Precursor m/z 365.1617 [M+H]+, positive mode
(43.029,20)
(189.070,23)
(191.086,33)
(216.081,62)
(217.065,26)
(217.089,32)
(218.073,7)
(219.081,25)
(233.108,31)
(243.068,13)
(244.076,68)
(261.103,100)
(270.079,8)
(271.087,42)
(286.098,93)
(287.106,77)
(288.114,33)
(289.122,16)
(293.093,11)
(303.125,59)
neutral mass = 364.1535
formula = C20H20N4O3
rdbe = 13
groups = benzene ring; furan
smiles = CON=C(N)c1ccc(-c2ccc(-c3ccc(C(N)=NOC)cc3)o2)cc1
instrument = Orbitrap ID-X
collision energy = NCE 60%
